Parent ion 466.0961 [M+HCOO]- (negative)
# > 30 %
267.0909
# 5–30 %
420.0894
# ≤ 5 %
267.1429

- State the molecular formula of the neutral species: C18H20ClN5O3S
- Interpreted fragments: 420.0894 C18H19ClN5O3S-
- Deduced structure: NC(=O)C1CCN(C(=O)Cc2csc(NC(=O)Nc3ccc(Cl)cc3)n2)CC1
- What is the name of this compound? 1-[2-(2-{[(4-CHLOROPHENYL)CARBAMOYL]AMINO}-1,3-THIAZOL-4-YL)ACETYL]PIPERIDINE-4-CARBOXAMIDE
- Instrument: Orbitrap ID-X
- CE: NCE 20%
